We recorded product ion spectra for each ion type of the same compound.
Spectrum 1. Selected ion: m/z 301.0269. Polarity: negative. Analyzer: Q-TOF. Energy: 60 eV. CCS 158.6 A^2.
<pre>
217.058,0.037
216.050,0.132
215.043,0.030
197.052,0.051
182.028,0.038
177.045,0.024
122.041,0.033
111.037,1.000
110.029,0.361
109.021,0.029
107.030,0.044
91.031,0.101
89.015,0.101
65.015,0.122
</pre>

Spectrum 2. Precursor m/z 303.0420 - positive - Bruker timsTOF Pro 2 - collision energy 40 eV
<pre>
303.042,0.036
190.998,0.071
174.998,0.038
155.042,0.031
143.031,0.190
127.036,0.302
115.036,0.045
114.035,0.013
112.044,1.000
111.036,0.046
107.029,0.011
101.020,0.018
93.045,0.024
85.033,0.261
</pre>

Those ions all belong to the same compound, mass 302.0342 from 301.0269 as [M-H]-; 302.0347 from 303.0420 as [M+H]+.
Which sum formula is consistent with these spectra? C12H9F3N2O2S
Main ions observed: from the [M+H]+ precursor, 190.998 C7H5F2O2S+, 174.998 C5H4FN2O2S+, 115.036 C6H5F2+, 111.036 C5H4FN2+
Top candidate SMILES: Cc1cc(S(=O)(=O)Nc2ccncc2F)c(F)cc1F
